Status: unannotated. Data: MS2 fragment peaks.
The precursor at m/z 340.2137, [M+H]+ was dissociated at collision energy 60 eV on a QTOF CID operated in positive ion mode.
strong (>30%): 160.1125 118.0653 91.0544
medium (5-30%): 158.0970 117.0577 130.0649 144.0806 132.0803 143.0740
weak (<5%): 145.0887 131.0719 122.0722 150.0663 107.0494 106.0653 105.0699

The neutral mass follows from [M+H]+ as 340.2137 - 1.0073 = 339.2064 Da.
There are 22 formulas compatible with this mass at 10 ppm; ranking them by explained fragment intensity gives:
C19H25N5O +1.5 ppm, 100%
C16H26FN5O2 -1.9 ppm, 100%
C17H30N3O2P -3.4 ppm, 100%
C16H29N5OS -8.4 ppm, 100%
C19H30FNOS +9.5 ppm, 99%
Fragment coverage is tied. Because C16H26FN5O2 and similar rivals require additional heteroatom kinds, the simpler C19H25N5O is chosen (+1.5 ppm; RDBE 10).
Reading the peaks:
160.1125 C11H14N+, loss of C8H12N4O
158.0970 C11H12N+, loss of C8H14N4O
144.0806 C10H10N+, loss of C9H16N4O
143.0740 C10H9N+, loss of C9H17N4O
132.0803 C9H10N+, loss of C10H16N4O
130.0649 C9H8N+, loss of C10H18N4O
118.0653 C8H8N+, loss of C11H18N4O
117.0577 C8H7N+, loss of C11H19N4O
91.0544 C7H7+, loss of C12H19N5O; benzyl/tropylium
The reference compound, c1(N2CCCC2)ccccc1CN(C)C(=O)C1CCc2nncn2C1, has the formula C19H25N5O.
